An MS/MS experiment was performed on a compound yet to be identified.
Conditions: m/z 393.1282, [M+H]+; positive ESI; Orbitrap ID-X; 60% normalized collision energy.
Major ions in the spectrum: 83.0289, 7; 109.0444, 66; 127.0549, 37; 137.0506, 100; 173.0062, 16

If [M+H]+ is correct, the neutral compound is 393.1282 - 1.0073 = 392.1209 Da.
Accurate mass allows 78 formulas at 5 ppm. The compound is C19H21FN2O4S (+0.8 ppm, 10 rings plus double bonds).
Fragment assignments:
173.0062 C7H6FO2S+, loss of C12H16N2O2
109.0444 C7H6F+, loss of C12H16N2O4S; fluorobenzyl
For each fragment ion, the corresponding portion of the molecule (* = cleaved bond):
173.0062 *S(=O)(=O)c1ccc(F)c(C)c1
109.0444 *c1ccc(F)c(C)c1
The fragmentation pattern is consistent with Cc1cc(S(=O)(=O)N2CC(Oc3cc(C)n(C4CC4)c(=O)c3)C2)ccc1F, formula C19H21FN2O4S.
